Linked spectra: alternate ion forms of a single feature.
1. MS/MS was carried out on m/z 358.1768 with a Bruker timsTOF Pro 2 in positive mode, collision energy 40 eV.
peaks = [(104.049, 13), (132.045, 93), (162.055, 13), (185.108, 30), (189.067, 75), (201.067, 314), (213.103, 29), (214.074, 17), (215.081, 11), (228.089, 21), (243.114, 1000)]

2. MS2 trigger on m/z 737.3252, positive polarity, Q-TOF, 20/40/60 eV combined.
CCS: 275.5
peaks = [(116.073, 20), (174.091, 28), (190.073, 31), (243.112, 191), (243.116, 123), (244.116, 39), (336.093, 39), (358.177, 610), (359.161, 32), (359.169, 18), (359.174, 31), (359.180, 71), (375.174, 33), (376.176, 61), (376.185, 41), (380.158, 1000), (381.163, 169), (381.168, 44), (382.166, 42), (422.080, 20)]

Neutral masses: 357.1695 from 358.1768 as [M+H]+; 357.1680 from 737.3252 as [2M+Na]+.
formula: C19H23N3O4
fragments: from the [2M+Na]+ precursor, 380.158 C19H23N3NaO4+; 243.112 C14H15N2O2+
smiles: CCCC(NC(=O)C1CCOC1)c1nc(-c2ccc3c(c2)OCO3)c[nH]1
